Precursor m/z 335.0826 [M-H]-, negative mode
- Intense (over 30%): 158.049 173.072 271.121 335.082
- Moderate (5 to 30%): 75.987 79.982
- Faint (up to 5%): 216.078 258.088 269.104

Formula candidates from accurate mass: C14H16N4O4S (+1.9 ppm), C13H21ClN2O4S (-3.5 ppm), C12H18F5O3P (-4.5 ppm), C14H17ClN6S (-7.5 ppm), C11H20N4O4S2 (-8.1 ppm); 95 CHNOPSFCl formulas within 10 ppm
Which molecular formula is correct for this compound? C14H16N4O4S
Parent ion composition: C14H15N4O4S-
Ring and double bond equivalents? 9
Give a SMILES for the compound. COc1ccc(-n2ccc(C(=O)N3CC(S(N)(=O)=O)C3)n2)cc1
Which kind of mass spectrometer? Bruker timsTOF Pro 2
Which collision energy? 20 eV
CCS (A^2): 190.1
